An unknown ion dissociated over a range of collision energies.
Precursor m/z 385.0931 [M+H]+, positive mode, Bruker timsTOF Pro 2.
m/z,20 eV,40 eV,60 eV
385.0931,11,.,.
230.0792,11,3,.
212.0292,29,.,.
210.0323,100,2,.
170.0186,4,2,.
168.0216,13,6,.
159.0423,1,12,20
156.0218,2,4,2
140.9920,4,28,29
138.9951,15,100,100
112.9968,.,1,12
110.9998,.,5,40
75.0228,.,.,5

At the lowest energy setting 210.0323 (C10H9ClNO2+) is the base peak; at the highest, 138.9951 (C7H4ClO+) is.
{"fragments": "230.0792 C11H11F3NO+, 210.0323 C10H9ClNO2+, 168.0216 C8H7ClNO+, 159.0423 C8H6F3+, 138.9951 C7H4ClO+", "formula": "C18H16ClF3N2O2", "smiles": "O=C(CCNC(=O)c1ccccc1Cl)NCc1cccc(C(F)(F)F)c1"}
